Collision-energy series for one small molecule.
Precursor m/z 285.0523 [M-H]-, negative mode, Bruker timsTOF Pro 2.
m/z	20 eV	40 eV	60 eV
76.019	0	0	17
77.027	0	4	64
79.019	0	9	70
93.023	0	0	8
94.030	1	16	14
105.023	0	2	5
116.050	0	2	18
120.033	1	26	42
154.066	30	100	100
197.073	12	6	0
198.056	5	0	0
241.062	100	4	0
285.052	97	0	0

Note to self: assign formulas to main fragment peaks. 241.062 C13H9N2O3-, 197.073 C12H9N2O-, 120.033 C6H4N2O-. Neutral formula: C14H10N2O5. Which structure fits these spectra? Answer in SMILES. Cc1oc2[nH]c(=O)n(-c3ccccc3)c(=O)c2c1C(=O)O.
